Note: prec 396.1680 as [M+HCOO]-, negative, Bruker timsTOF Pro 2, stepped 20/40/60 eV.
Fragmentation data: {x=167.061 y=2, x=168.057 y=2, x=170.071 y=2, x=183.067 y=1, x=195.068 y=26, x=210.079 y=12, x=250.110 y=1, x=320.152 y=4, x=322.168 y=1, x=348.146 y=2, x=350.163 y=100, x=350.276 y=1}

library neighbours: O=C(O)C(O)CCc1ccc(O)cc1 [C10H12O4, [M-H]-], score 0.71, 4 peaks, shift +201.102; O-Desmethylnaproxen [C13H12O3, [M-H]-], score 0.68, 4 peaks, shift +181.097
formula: C19H21N5O2
smiles: OC1C2CC(CNc3ccc4nnc(-c5ccccc5)n4n3)C(C2)C1O
